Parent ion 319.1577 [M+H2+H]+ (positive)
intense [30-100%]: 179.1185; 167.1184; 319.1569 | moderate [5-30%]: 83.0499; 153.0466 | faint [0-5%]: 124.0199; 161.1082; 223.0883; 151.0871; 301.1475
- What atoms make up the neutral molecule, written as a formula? C16H20N4OS
- Molecular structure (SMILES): Oc1ccc(CN2CCN(c3nnc(C4CC4)s3)CC2)cc1
- Instrument: Bruker timsTOF Pro 2
- Collision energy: 20 eV
- CCS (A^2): 173.0
